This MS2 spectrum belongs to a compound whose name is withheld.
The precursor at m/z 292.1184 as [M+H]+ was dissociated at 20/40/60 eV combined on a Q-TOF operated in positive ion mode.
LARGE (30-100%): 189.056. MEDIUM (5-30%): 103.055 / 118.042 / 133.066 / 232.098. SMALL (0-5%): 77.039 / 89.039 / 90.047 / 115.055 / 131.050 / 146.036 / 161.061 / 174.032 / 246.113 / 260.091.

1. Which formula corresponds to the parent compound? C15H17NO5
2. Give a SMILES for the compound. COC(=O)C(C)NC(=O)c1oc2c(OC)cccc2c1C
